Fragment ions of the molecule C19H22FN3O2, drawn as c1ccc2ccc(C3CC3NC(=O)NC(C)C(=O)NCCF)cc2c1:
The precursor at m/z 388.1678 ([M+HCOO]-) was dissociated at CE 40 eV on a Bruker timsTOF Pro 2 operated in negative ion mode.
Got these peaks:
97.041 135
111.020 351
111.056 35
113.072 50
133.079 81
139.051 999
159.058 337
CCS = 201.3
